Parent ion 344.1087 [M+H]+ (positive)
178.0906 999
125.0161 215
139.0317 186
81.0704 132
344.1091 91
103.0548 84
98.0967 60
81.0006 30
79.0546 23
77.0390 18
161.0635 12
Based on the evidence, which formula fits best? C16H22ClNO3S. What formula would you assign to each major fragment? 178.0906 C7H16NO2S+; 139.0317 C8H8Cl+; 125.0161 C7H6Cl+. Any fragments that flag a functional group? 125.0161 = chlorobenzyl. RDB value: 6. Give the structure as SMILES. CS(=O)(=O)C1CCCCC1NC(=O)CCc1ccc(Cl)cc1. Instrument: Bruker timsTOF Pro 2. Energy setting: stepped 20/40/60 eV. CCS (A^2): 171.8.
